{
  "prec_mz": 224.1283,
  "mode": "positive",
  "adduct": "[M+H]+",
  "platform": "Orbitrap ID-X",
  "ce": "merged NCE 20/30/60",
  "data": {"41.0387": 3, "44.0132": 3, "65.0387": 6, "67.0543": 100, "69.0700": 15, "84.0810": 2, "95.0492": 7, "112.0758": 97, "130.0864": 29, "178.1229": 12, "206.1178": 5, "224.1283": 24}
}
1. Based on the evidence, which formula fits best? C12H17NO3
2. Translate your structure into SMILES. O=C(O)C1CCC(NC(=O)C2CC=CC2)C1
